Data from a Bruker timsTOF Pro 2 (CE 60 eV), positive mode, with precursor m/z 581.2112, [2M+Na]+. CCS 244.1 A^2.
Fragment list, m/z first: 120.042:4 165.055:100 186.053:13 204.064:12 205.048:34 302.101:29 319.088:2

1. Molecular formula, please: C14H17NO5
2. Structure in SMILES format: COc1ccc(C(=O)NC2(C(=O)O)CCC2)c(OC)c1
3. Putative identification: 1-(2,4-dimethoxybenzamido)cyclobutane-1-carboxylic acid
